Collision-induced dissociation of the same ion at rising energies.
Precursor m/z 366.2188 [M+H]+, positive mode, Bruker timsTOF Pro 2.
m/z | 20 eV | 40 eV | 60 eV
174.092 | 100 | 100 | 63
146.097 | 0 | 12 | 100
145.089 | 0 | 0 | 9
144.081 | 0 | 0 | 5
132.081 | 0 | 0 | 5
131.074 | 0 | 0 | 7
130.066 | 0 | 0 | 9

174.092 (C11H12NO+) dominates at low energy and 146.097 (C10H12N+) at high energy.
{"fragments": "174.092 C11H12NO+; 146.097 C10H12N+", "formula": "C22H27N3O2", "name": "N,N-dimethyl-2-{[(1-methyl-2-oxo-1,2,3,4-tetrahydroquinolin-6-yl)methyl]amino}-3-phenylpropanamide", "smiles": "c1c(CNC(Cc2ccccc2)C(=O)N(C)C)ccc2c1CCC(=O)N2C"}
